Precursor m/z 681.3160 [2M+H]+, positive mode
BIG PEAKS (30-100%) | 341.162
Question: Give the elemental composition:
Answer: C18H20N4O3
Question: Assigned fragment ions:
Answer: 341.162 C18H21N4O3+
Question: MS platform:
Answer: Bruker timsTOF Pro 2
Question: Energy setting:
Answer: 20 eV
Question: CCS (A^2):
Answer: 251.7
